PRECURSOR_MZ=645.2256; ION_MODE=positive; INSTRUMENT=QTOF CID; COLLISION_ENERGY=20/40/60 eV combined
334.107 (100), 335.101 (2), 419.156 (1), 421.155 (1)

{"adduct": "[2M+Na]+", "formula": "C16H14FN5O", "fragments": "334.107 C16H14FN5NaO+"}
